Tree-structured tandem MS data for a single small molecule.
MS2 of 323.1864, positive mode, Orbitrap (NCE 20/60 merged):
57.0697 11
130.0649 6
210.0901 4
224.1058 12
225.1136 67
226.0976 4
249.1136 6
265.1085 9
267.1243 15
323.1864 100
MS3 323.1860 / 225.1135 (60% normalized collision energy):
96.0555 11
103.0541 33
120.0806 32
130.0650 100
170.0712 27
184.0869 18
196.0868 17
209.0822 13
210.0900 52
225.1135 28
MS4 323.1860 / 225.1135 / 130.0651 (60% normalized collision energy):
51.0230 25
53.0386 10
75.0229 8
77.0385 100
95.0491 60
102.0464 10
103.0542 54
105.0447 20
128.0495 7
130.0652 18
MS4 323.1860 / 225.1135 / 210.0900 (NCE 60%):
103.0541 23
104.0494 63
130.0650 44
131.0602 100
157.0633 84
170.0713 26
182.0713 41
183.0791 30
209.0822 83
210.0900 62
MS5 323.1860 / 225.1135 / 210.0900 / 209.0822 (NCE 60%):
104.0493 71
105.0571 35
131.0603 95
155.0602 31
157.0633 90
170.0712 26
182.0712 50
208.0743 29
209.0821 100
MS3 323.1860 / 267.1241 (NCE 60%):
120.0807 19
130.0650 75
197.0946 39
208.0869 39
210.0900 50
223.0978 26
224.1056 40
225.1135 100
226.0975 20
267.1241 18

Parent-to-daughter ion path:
C19H23N4O+, minus C6H10O gives C13H13N4+, minus CH3 gives C12H10N4+, minus H gives C12H9N4+
C19H23N4O+, minus C4H8 gives C15H15N4O+
Adduct: [M+H]+. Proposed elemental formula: C19H22N4O. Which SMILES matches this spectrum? Cc1c(-c2cccc(NC(=O)CC(C)(C)C)c2)nc2ncccn12.
